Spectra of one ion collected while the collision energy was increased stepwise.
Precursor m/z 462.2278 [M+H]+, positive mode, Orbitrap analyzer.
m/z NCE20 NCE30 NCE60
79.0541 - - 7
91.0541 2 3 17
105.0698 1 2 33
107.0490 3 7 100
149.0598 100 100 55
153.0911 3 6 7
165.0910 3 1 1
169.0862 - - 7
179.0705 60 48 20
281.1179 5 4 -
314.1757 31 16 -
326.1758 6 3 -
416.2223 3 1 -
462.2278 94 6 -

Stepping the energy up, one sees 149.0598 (C9H9O2+) lose its lead to 107.0490 (C7H7O+).
{"formula": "C28H31NO5", "smiles": "COc1cc(C(=O)N(CCCc2ccccc2)Cc2ccc(CC(=O)O)cc2)cc(OC)c1C"}
